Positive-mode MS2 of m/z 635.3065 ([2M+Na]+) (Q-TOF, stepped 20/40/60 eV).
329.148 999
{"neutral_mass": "306.1580", "formula": "C16H22N2O4"}
